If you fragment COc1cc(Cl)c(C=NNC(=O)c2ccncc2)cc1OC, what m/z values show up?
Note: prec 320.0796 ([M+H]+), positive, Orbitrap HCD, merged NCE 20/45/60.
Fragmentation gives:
320.079 999 C15H15ClN3O3+
80.049 326 C5H6N+
121.039 255 C6H5N2O+
123.055 254 C6H7N2O+
79.041 195 C5H5N+
105.044 108 C6H5N2+
198.031 62 C9H9ClNO2+
95.060 56 C5H7N2+
284.103 46 C15H14N3O3+
78.033 40 C5H4N+
93.044 37 C5H5N2+
120.055 35 C6H6N3+
